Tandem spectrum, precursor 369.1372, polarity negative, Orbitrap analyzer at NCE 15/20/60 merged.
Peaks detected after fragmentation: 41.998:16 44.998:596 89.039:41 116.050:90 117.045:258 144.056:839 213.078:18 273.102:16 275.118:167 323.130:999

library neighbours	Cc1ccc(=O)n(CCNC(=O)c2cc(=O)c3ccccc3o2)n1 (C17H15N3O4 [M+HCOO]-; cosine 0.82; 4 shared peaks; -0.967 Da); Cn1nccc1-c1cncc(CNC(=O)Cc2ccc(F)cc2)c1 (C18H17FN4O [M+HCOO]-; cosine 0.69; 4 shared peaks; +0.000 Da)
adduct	[M+HCOO]-
candidate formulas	C12H25ClN4O2S (+1.0 ppm), C18H17FN4O (+1.1 ppm), C8H18F2N10S (-4.5 ppm); 20 CHNOPSFCl formulas within 5 ppm
formula	C18H17FN4O
fragments	323.130 C18H16FN4O-, 144.056 C8H6N3-, 116.050 C8H6N-, 89.039 C7H5-
smiles	C(CNC(=O)c1cccc(C)c1F)n1cc(-c2ccccc2)nn1
